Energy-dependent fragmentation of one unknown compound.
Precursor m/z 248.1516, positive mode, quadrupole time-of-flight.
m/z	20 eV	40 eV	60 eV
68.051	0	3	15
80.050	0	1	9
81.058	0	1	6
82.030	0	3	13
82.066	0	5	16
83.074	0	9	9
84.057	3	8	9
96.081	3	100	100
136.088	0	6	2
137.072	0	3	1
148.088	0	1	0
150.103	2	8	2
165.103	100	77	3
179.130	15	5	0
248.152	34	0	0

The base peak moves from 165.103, C9H13N2O+, at the lowest energy to 96.081, C6H10N+, at the highest.
- Which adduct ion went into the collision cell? [M+H]+
- Peak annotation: 179.130 C9H15N4+; 165.103 C9H13N2O+; 96.081 C6H10N+; 82.066 C5H8N+; 82.030 C4H4NO+; 68.051 C4H6N+
- Suggest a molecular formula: C12H17N5O
- Which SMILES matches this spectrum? Cc1nc(C2CCCCN2Cc2ccon2)n[nH]1
